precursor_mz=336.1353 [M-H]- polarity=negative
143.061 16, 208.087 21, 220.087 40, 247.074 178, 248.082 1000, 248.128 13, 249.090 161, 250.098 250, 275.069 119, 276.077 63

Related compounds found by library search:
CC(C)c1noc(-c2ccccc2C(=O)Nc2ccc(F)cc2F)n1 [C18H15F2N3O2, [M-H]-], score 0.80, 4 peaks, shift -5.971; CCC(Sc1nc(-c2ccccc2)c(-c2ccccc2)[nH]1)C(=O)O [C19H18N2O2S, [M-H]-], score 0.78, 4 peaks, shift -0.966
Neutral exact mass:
337.1426
Which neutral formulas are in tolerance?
C19H19N3O3 (-0.2 ppm), C15H23F3NO2P (+2.2 ppm), C14H20ClN7O (+2.3 ppm), C16H20FN3O4 (-3.6 ppm), C14H28ClN3S2 (+3.7 ppm); 24 CHNOPSFCl formulas within 5 ppm
Which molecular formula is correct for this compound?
C19H19N3O3
Common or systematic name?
PROPAN-2-YL 4-[(4-HYDROXYPHENYL)AMINO]-7-METHYL-1,8-NAPHTHYRIDINE-3-CARBOXYLATE
Proposed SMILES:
Cc1ccc2c(Nc3ccc(O)cc3)c(C(=O)OC(C)C)cnc2n1
Which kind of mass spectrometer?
Orbitrap ID-X
Collision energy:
60% (normalized)
